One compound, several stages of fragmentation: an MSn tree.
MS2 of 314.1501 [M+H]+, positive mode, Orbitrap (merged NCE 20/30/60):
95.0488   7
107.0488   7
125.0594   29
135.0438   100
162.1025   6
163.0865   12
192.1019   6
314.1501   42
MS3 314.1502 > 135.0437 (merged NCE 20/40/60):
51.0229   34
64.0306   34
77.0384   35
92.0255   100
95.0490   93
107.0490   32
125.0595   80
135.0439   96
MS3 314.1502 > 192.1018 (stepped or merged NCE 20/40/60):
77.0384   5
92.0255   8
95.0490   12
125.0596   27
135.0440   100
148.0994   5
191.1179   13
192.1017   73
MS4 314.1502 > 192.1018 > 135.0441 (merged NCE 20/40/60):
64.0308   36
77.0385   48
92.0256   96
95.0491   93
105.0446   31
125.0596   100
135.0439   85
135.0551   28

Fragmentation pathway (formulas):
C17H20N3O3+ -(C9H13N3O)-> C8H7O2+
C17H20N3O3+ -(C6H6N2O)-> C11H14NO2+ -(C3H7N)-> C8H7O2+
FORMULA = C17H19N3O3
SMILES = c1cc(C(=O)NCCCNC(=O)c2cccc(OC)c2)ccn1
NAME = N-{3-[(3-methoxybenzoyl)amino]propyl}isonicotinamide
